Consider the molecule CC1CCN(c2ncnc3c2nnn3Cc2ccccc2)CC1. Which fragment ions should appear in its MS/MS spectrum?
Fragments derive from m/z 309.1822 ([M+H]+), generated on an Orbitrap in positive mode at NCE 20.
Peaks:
mass,Abund
84.0803,9
195.1490,6
309.1823,100
